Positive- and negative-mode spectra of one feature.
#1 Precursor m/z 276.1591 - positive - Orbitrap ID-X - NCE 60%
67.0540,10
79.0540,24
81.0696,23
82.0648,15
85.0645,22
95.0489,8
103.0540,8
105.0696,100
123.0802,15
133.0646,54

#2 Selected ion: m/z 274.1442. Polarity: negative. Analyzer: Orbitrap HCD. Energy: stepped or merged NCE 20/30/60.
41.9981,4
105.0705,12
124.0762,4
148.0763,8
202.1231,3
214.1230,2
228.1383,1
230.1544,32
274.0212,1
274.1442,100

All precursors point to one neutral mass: 275.1518 from 276.1591 as [M+H]+, 275.1515 from 274.1442 as [M-H]-.
Deduce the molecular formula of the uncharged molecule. C16H21NO3. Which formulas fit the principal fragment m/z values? from the [M+H]+ precursor, 133.0646 C9H9O+; 105.0696 C8H9+; 85.0645 C5H9O+; 81.0696 C6H9+; 79.0540 C6H7+. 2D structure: Cc1cccc(C(=O)N2CCC(CC(=O)O)CC2)c1C.
